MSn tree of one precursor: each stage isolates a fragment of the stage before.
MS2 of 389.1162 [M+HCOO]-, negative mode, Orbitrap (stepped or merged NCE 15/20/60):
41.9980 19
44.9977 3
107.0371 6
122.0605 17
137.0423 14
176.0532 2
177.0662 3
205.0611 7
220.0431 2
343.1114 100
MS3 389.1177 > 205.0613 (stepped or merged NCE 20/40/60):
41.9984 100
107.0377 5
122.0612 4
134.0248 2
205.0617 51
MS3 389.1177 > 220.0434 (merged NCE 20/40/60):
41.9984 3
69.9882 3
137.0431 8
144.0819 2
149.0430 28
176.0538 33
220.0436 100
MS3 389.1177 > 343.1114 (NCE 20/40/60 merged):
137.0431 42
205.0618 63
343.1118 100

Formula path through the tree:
C19H21N2O5S- -(C9H12O2S)-> C10H9N2O3-
C19H21N2O5S- -(C8H11NO3)-> C11H10NO2S-
C19H21N2O5S- -(CH2O2)-> C18H19N2O3S-
{"formula": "C18H20N2O3S", "smiles": "COc1cccc(NC(=O)CNC(=O)c2cc3c(s2)CCCC3)c1"}
